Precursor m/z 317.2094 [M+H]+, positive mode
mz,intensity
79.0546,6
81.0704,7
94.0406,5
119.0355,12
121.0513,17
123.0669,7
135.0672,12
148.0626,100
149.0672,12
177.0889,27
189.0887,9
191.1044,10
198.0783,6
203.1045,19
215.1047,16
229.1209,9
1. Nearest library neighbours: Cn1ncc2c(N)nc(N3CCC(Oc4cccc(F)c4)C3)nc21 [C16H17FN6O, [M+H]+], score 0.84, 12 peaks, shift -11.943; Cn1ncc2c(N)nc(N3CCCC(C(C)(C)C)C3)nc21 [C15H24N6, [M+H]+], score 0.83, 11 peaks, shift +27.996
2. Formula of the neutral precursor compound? C16H24N6O
3. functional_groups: alcohol; piperidine; pyrazole; pyrimidine
4. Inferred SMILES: C1(C2CCCC2)CN(c2nc(N)c3cnn(C)c3n2)CCC1O
5. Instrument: Bruker timsTOF Pro 2
6. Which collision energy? 60 eV
7. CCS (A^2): 179.1
